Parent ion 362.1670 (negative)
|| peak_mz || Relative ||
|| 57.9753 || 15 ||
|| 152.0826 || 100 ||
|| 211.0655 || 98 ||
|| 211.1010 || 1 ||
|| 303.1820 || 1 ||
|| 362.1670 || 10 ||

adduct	[M-H]-
neutral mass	363.1729
formula	C17H25N5O2S
name	N1-({bicyclo[2.2.1]heptan-2-yl}methyl)-N4-(1,3,4-thiadiazol-2-yl)piperidine-1,4-dicarboxamide
smiles	O=C(Nc1nncs1)C1CCN(C(=O)NCC2CC3CCC2C3)CC1
instrument	Orbitrap ID-X
collision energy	NCE 20/30/60 merged
